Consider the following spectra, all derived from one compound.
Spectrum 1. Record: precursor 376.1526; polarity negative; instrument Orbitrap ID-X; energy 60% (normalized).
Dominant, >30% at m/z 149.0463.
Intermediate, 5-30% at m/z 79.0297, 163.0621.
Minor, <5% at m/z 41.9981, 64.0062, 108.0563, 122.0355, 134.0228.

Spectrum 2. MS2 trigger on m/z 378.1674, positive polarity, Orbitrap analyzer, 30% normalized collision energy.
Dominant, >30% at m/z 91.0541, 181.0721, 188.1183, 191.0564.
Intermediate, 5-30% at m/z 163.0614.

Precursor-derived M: 377.1599 from 376.1526 as [M-H]-, 377.1601 from 378.1674 as [M+H]+.
Formula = C19H19N7O2
Fragments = from the [M+H]+ precursor, 191.0564 C8H7N4O2+, 188.1183 C11H14N3+, 163.0614 C7H7N4O+, 91.0541 C7H7+
Smiles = Cc1cc(NC(=O)Cn2cnc3c(cnn3C)c2=O)n(Cc2ccccc2)n1
